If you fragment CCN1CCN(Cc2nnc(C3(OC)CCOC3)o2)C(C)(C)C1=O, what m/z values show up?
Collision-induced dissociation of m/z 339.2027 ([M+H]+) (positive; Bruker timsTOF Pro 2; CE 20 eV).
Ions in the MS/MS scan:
+++ [over 30%] | 169.134 [C9H17N2O+]
++ [5 to 30%] | 141.139 [C8H17N2+], 311.209 [C15H27N4O3+], 339.203 [C16H27N4O4+]
CCS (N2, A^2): 186.7
